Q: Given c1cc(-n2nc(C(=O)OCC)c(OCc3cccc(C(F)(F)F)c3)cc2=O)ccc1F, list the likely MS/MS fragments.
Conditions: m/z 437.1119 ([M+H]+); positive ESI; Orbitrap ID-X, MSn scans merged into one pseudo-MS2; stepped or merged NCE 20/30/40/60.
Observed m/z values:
|m/z (Th)|RA|
|---:|---:|
|57.013|0.056|
|63.023|0.024|
|83.029|0.131|
|89.038|0.069|
|90.046|0.036|
|99.023|0.071|
|109.045|0.593|
|119.029|0.029|
|139.035|0.042|
|147.035|0.059|
|150.035|0.032|
|159.041|1.000|
|205.041|0.043|
|251.046|0.061|
|437.112|0.201|
